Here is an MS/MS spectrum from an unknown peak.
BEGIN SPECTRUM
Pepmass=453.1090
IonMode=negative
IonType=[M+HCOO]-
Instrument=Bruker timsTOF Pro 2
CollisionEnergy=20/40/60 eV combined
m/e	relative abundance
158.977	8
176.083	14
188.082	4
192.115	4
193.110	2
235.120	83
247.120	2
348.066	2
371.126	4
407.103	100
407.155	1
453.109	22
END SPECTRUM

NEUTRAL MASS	408.1120
PRECURSOR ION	C20H23Cl2N4O4-
FRAGMENTS	407.103 C19H21Cl2N4O2-, 371.126 C19H20ClN4O2-, 235.120 C11H15N4O2-, 188.082 C10H10N3O-, 176.083 C9H10N3O-, 158.977 C7H5Cl2-
NEUTRAL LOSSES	CH2O2 (formic acid from the adduct) to 407.103
FORMULA	C19H22Cl2N4O2
SMILES	C1c2c(C(=O)NCCc3ccc(Cl)cc3Cl)cnn2CCC1CNC(C)=O
